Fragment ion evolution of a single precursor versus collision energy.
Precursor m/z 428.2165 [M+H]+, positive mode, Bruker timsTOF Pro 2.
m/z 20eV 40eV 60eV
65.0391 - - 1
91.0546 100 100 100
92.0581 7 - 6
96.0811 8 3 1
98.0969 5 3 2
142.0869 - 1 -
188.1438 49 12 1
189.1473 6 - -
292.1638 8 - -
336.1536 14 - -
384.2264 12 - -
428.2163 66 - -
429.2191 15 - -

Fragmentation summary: 384.2264 C20H29F3N3O+, 336.1536 C14H21F3N3O3+, 188.1438 C13H18N+, 91.0546 C7H7+. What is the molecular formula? C21H28F3N3O3. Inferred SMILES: O=C(CC(F)(F)F)N1CCN(CC2CCN(C(=O)OCc3ccccc3)CC2)CC1.
